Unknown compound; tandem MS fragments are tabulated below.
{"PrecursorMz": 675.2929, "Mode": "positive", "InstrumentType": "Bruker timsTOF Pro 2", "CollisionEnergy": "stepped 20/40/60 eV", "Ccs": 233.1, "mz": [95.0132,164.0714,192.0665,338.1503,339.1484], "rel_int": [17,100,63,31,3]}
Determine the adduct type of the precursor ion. [2M+H]+. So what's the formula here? C19H19N3O3. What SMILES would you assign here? CN(Cc1ccc(C#N)cc1)C(=O)C1CCCN1C(=O)c1ccco1. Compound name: N-[(4-cyanophenyl)methyl]-1-(furan-2-carbonyl)-N-methylpyrrolidine-2-carboxamide.
